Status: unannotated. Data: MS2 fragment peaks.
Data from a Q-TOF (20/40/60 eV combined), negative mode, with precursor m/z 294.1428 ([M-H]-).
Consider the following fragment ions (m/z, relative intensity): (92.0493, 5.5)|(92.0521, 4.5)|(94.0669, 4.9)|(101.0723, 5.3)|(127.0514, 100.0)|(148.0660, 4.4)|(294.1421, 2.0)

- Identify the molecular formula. C12H20F3N3O2
- Structural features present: amide, urea, trifluoromethyl
- Top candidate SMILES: CC(=O)NCCNC(=O)NC(C1CCCC1)C(F)(F)F
